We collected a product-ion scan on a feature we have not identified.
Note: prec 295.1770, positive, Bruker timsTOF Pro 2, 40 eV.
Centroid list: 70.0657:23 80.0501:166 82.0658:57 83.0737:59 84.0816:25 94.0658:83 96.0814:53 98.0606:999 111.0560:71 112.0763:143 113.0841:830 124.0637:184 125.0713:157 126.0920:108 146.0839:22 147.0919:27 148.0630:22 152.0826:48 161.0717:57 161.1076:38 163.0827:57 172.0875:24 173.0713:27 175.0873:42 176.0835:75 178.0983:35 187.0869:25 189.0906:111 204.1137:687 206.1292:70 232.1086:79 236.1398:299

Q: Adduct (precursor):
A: [M+H]+
Q: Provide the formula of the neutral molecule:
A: C14H22N4O3
Q: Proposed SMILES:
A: CNC(=O)C1(COC)CCCN1Cc1ccnc(OC)n1
